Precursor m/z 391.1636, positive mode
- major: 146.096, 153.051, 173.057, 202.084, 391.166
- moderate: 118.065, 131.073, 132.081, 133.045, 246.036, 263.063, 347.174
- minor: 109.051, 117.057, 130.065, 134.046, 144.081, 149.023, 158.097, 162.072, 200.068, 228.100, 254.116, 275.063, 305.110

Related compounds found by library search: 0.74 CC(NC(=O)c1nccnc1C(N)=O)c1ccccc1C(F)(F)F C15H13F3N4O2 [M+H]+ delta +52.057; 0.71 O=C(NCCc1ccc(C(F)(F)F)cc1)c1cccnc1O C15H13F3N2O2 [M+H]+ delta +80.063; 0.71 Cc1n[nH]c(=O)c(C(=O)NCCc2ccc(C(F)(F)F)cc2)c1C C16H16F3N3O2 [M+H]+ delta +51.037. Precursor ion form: [M+H]+. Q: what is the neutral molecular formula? C21H21F3N2O2. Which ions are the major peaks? 263.063 C13H9F2N2O2+, 202.084 C10H11F3N+, 173.057 C9H8F3+, 153.051 C9H7F2+, 146.096 C10H12N+, 133.045 C9H6F+, 132.081 C9H10N+, 131.073 C9H9N+. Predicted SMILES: C(Cc1ccc(C(F)(F)F)cc1)N1CCC2(CC1)OC(=O)Nc1ccccc12. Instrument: Orbitrap ID-X. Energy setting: NCE 20/45/60 merged.
